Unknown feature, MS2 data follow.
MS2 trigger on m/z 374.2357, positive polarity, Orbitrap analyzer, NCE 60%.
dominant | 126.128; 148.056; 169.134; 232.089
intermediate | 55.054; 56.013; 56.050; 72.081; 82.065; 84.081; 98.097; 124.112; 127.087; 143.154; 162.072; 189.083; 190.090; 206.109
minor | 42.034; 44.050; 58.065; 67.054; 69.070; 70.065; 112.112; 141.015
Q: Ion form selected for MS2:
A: [M+H]+
Q: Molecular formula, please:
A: C20H28FN5O
Q: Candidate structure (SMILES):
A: CCCN1CCC(CNC(=O)NCc2ccc(-n3ccnc3C)c(F)c2)C1
